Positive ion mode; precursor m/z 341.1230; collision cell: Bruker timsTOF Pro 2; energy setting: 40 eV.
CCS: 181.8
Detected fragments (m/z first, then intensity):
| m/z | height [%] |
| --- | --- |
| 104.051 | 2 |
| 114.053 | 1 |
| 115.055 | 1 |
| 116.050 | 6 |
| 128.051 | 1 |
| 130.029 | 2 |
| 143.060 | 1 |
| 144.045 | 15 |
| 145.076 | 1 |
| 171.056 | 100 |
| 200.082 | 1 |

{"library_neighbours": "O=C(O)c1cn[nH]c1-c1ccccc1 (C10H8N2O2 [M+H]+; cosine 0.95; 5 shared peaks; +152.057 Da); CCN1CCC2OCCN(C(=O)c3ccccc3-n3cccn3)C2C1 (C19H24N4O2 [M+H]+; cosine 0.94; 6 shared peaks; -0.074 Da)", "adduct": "[M+H]+", "formula": "C15H15F3N4O2", "smiles": "CN(CC(F)(F)F)C(=O)CNC(=O)c1c[nH]nc1-c1ccccc1"}
